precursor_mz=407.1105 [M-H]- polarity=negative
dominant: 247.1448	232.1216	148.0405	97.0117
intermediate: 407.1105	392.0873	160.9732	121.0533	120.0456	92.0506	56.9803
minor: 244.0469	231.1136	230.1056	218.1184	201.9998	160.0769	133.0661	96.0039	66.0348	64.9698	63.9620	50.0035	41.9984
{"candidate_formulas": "C19H24N2O4S2 (+0.1 ppm), C11H21Cl2F3N8O (+2.5 ppm), C12H22F2N2O11 (-3.4 ppm), C12H21FN8O3S2 (+3.8 ppm); 103 CHNOPSFCl formulas within 5 ppm", "formula": "C19H24N2O4S2", "fragments": "247.1448 C14H19N2O2-, 232.1216 C13H16N2O2-, 160.9732 C5H5O2S2-, 148.0405 C8H6NO2-, 121.0533 C7H7NO-, 120.0456 C7H6NO-, 97.0117 C5H5S-, 92.0506 C6H6N-", "diagnostic_ions": "41.9984 = cyanate", "groups": "amide, methoxy, sulfonamide, benzene ring, piperidine, thiophene", "smiles": "COc1ccc(NC(=O)C2CCCN(S(=O)(=O)c3ccc(C)s3)C2)cc1C", "instrument": "Orbitrap ID-X, MSn scans merged into one pseudo-MS2", "collision_energy": "merged NCE 20/30/40/60"}
